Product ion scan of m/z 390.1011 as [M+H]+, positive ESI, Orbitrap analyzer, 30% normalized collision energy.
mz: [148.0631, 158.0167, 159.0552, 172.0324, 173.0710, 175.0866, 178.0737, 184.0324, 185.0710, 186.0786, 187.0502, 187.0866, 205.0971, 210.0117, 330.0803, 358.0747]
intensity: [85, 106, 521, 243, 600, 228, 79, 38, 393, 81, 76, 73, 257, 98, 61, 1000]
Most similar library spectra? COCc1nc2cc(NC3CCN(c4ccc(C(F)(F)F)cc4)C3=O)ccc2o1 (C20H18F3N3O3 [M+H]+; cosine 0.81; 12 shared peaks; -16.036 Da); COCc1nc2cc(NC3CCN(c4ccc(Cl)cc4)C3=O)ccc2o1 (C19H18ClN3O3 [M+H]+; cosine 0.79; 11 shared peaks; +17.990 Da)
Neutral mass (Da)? 389.0942
Anyone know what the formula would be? C19H17ClFN3O3
Parent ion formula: C19H18ClFN3O3+
Neutral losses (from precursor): CH4O (methanol) to 358.0747
Predicted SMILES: COCc1nc2cc(NC3CCN(c4ccc(F)c(Cl)c4)C3=O)ccc2o1
